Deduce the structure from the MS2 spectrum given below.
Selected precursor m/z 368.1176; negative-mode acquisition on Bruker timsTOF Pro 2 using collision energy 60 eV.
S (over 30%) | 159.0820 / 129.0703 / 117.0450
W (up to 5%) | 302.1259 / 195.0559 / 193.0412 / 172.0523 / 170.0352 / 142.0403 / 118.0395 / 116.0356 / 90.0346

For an [M-H]- ion, the uncharged species has mass 368.1176 + 1.0073 = 369.1249 Da.
Formula: C20H20ClN3O2, +1.3 ppm, RDBE 12 (one of 93 candidates at 10 ppm).
Here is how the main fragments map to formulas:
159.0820 C11H11O-, loss of C9H8ClN3O
142.0403 C8H4N3-, loss of C12H15ClO2
129.0703 C10H9-, loss of C10H10ClN3O2
117.0450 C7H5N2-, loss of C13H14ClNO2
These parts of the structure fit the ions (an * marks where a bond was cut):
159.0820 *c1ccc(C2(*)CCOCC2)cc1
117.0450 *c1cccc2cn[nH]c12
The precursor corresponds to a C20H20ClN3O2 species with structure O=C(NCC1(c2ccc(Cl)cc2)CCOCC1)c1cccc2cn[nH]c12.
